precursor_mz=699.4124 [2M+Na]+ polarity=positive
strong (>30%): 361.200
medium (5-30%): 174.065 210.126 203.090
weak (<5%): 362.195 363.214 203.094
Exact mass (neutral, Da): 338.2107
Elemental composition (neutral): C20H26N4O
Which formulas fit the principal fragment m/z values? 361.200 C20H26N4NaO+, 210.126 C13H17NNa+, 203.090 C8H12N4NaO+, 174.065 C9H8N3O+
In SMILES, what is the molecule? Cc1cc(C)cc(C2=CCN(C(=O)Nc3ccn(C(C)C)n3)CC2)c1
Which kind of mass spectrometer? Bruker timsTOF Pro 2
CE: 60 eV
Collision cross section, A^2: 286.9
